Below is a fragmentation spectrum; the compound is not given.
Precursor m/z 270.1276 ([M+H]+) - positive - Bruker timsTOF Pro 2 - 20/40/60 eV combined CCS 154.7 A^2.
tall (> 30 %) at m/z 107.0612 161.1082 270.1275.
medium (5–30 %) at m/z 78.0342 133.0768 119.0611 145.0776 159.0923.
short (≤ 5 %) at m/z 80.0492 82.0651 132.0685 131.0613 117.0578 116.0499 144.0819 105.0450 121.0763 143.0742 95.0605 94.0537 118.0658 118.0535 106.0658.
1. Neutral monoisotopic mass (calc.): 269.1198
2. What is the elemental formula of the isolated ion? C12H20N3O2S+
3. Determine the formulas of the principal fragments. 161.1082 C10H13N2+, 159.0923 C10H11N2+, 145.0776 C9H9N2+, 133.0768 C8H9N2+, 119.0611 C7H7N2+, 107.0612 C6H7N2+, 80.0492 C5H6N+, 78.0342 C5H4N+
4. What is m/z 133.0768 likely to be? C8H9N2+
5. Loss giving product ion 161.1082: C2H7NO2S
6. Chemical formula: C12H19N3O2S
7. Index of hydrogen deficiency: 5
8. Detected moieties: aniline nitrogen, sulfonamide, pyridine, piperidine
9. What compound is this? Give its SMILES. CN(C1CCN(c2ccccn2)CC1)S(C)(=O)=O
10. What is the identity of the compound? N-methyl-N-[1-(pyridin-2-yl)piperidin-4-yl]methanesulfonamide
